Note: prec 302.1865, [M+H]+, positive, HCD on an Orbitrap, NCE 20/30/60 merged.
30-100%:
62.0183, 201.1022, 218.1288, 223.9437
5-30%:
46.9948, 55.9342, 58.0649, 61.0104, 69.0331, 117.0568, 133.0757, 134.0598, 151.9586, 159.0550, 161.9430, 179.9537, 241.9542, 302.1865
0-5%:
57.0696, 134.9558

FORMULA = C17H23N3O2
PRECURSOR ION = C17H24N3O2+
FRAGMENTS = 218.1288 C12H16N3O+, 201.1022 C12H13N2O+, 69.0331 C4H5O+
SMILES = CCCCC(=O)NN=C(C)c1cccc(NC(=O)C2CC2)c1
